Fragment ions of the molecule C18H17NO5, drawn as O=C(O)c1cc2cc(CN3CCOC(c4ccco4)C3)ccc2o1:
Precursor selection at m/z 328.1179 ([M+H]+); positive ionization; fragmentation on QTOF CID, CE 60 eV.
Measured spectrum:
77.0392	45	C6H5+
91.0548	10	C7H7+
101.0391	14	C8H5+
103.0547	26	C8H7+
129.0340	25	C9H5O+
131.0494	100	C9H7O+
157.0288	47	C10H5O2+
175.0394	96	C10H7O3+
